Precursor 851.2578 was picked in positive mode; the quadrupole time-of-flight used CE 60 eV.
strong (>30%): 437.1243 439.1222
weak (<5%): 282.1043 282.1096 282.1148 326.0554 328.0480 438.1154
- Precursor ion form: [2M+Na]+
- Formula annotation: C22H23ClN2O4
- Which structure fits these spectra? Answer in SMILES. c1ccc(C(=O)NC(CC(=O)N2CCCC(C(=O)O)C2)c2ccccc2)c(Cl)c1
